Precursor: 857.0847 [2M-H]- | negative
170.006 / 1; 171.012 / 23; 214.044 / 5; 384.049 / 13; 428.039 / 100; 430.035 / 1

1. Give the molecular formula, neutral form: C19H15N3O5S2
2. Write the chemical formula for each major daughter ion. 171.012 C7H7O3S-
3. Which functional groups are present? carboxylic acid; methoxy; aniline nitrogen; sulfonamide; benzene ring; imidazole; thiazole
4. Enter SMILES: COc1ccc(C(=O)O)cc1S(=O)(=O)Nc1ccc(-c2cn3ccsc3n2)cc1
5. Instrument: Bruker timsTOF Pro 2
6. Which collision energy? stepped 20/40/60 eV
7. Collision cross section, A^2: 266.8
